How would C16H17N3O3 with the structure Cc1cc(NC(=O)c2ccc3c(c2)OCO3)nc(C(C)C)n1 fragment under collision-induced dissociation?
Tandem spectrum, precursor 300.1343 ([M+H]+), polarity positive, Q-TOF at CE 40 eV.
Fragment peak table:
strong (>30%): 149.024 [C8H5O3+]
medium (5-30%): 153.103 121.029 [C7H5O2+]
weak (<5%): 84.045
